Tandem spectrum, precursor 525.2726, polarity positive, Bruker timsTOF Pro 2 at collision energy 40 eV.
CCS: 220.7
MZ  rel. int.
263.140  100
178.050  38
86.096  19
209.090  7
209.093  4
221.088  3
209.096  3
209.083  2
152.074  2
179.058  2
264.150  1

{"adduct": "[2M+H]+", "formula": "C14H18N2O3", "smiles": "c1(NC(C)=O)ccc(O)c(C(=O)N(C)CC2CC2)c1", "name": "N-(cyclopropylmethyl)-5-acetamido-2-hydroxy-N-methylbenzamide"}
